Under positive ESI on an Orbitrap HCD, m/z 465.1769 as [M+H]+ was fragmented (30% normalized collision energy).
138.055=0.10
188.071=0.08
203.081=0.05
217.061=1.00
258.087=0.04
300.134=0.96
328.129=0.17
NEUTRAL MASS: 464.1696
FORMULA: C24H24N4O6
SMILES: CCn1c(=O)[nH]c2cc(C(=O)N3CCC(C(=O)Nc4ccc5c(c4)OCO5)CC3)ccc2c1=O
